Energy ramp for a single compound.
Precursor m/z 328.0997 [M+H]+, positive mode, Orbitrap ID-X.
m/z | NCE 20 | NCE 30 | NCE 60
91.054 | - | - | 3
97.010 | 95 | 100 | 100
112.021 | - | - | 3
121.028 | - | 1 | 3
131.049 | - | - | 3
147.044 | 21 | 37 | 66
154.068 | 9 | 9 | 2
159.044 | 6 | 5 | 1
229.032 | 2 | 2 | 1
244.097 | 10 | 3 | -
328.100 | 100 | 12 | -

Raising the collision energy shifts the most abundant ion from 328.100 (C18H18NO3S+) to 97.010 (C5H5S+).
1. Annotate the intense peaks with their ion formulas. 147.044 C9H7O2+; 97.010 C5H5S+
2. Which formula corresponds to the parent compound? C18H17NO3S
3. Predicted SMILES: CCCN(Cc1ccsc1)C(=O)c1cc(=O)c2ccccc2o1
